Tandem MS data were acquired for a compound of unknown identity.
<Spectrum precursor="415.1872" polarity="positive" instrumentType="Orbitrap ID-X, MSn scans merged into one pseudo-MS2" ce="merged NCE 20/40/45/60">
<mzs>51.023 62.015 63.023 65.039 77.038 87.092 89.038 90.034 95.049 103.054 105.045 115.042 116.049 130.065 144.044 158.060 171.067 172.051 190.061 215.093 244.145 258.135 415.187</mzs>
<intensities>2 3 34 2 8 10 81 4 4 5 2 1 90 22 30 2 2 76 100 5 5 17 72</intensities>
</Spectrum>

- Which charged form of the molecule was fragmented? [M+H]+
- Write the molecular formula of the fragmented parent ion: C23H23N6O2+
- Major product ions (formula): 190.061 C9H8N3O2+, 172.051 C9H6N3O+, 130.065 C9H8N+, 116.049 C8H6N+, 63.023 C5H3+
- Neutral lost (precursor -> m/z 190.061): C14H15N3
- So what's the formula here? C23H22N6O2
- Which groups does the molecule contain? amide; benzene ring; pyridine; indole; piperazine; pyrazole
- What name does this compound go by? 2-(1H-INDOL-3-YL)-1-{4-[5-(PYRIDIN-4-YL)-1H-PYRAZOLE-3-CARBONYL]PIPERAZIN-1-YL}ETHAN-1-ONE
- Annotated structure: O=C(Cc1c[nH]c2ccccc12)N1CCN(C(=O)c2cc(-c3ccncc3)n[nH]2)CC1
